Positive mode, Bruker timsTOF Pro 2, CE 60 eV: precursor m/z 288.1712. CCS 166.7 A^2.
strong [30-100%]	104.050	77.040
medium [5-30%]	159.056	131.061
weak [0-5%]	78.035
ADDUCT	[M+H]+
FORMULA	C16H21N3O2
SMILES	Cc1cc(C(=O)N2CCCC(C)(CO)C2)c2n[nH]cc2c1
